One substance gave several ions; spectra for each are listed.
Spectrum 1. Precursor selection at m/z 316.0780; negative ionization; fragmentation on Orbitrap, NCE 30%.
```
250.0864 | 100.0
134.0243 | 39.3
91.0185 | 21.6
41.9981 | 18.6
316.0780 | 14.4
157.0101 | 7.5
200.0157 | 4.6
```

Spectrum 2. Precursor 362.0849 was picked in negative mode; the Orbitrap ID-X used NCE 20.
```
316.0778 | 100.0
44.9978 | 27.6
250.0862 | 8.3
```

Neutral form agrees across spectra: 317.0853 from 316.0780 as [M-H]-; 317.0867 from 362.0849 as [M+HCOO]-.
{"formula": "C17H13F2NO3", "fragments": "from the [M-H]- precursor, 250.0864 C16H12NO2-; 157.0101 C7H3F2O2-; 134.0243 C7H4NO2-; 91.0185 C6H3O-; 41.9981 CNO-", "smiles": "c1cccc2c1CC(NC(=O)c1ccc3c(c1)OC(F)(F)O3)C2"}
